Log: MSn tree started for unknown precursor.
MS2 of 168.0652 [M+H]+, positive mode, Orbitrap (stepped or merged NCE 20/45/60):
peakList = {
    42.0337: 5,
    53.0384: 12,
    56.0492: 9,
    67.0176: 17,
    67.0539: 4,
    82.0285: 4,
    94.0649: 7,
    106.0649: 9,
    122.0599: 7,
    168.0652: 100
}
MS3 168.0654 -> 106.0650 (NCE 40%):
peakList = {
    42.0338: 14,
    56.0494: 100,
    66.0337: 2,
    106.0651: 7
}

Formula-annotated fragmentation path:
C8H10NO3+ -(CH2O3)-> C7H8N+
formula	C8H9NO3
smiles	Cc1cc(=O)c(C(=O)O)cn1C
